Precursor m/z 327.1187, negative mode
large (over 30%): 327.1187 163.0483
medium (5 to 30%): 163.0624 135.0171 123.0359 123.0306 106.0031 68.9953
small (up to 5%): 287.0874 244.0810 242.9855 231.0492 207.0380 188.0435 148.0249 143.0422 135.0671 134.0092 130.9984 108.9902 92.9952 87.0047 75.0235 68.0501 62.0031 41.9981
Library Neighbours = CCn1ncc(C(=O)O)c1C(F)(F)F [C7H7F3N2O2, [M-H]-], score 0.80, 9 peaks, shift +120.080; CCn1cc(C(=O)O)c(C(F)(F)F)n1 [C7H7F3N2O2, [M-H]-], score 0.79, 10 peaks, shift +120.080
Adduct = [M-H]-
Neutral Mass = 328.1259
Formula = C13H15F3N6O
Smiles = O=C(Nc1nnc(C)n1C1CC1)c1cn(CC)nc1C(F)(F)F
Instrument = Orbitrap ID-X
Collision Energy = stepped or merged NCE 20/30/60
